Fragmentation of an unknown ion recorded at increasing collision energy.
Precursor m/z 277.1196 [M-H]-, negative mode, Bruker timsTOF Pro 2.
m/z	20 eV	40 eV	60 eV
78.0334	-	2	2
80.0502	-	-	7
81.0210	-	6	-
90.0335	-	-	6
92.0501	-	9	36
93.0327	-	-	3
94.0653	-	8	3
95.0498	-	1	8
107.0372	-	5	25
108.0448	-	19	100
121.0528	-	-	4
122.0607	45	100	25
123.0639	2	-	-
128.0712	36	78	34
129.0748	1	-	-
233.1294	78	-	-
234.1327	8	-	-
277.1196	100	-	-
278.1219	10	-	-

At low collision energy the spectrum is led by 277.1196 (C14H17N2O4-); at high energy, 108.0448 (C6H6NO-) takes over.
FRAGMENTS	233.1294 C13H17N2O2-, 128.0712 C6H10NO2-, 122.0607 C7H8NO-, 108.0448 C6H6NO-, 92.0501 C6H6N-
FORMULA	C14H18N2O4
SMILES	Cc1cccn(CC(=O)N2CCCC(C(=O)O)C2)c1=O
